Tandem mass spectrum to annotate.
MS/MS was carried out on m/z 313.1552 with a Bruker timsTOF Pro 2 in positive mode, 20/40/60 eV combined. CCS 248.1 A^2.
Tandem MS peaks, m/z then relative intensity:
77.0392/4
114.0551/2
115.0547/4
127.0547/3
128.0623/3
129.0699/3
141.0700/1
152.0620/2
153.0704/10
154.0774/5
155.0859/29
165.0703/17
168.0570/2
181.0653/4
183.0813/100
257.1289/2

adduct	[M+H]+
neutral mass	312.1474
precursor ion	C18H21N2O3+
formula	C18H20N2O3
smiles	CCC(=O)NCC(=O)NCc1ccccc1Oc1ccccc1
name	N-({[(2-phenoxyphenyl)methyl]carbamoyl}methyl)propanamide
